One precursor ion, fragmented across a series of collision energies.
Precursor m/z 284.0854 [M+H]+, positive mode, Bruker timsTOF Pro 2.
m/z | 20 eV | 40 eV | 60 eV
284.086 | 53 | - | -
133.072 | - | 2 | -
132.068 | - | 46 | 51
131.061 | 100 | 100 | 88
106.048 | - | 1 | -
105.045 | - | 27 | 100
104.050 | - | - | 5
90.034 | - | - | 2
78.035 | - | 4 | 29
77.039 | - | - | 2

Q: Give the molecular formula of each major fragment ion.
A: 132.068 C8H8N2+; 131.061 C8H7N2+
Q: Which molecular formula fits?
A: C15H13N3OS
Q: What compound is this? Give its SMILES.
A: NC(=O)c1ccc(SCc2cn3ccccc3n2)cc1
